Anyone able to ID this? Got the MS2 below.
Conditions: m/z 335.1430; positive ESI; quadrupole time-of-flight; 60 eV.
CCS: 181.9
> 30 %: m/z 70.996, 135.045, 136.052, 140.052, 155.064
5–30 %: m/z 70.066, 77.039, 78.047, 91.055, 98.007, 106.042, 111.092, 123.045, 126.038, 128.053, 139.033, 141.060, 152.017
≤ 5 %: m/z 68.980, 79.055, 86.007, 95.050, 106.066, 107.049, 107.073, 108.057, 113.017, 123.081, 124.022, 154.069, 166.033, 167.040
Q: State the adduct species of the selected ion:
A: [M+H]+
Q: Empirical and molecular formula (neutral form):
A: C17H22N2O3S
Q: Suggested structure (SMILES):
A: O(CC(=O)NCc1csc(C(C)C)n1)c1ccc(C)cc1OC
